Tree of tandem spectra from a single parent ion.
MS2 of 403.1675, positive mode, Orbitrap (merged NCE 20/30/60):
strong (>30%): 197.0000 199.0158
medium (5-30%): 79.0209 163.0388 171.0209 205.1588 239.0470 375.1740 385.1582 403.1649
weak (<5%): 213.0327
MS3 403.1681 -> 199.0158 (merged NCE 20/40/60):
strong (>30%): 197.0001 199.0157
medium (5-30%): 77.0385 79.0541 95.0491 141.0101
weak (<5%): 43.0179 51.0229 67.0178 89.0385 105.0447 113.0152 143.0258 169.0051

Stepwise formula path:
C23H28ClO4+ -(C14H20O)-> C9H8ClO3+
Precursor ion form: [M+H]+. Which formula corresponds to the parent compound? C23H27ClO4. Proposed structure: CC(C=CC1(C)C(C)C=CC(=O)C1C)=CCc1c(O)c(Cl)c(C)c(C=O)c1O. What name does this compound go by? Ilicicolin E.
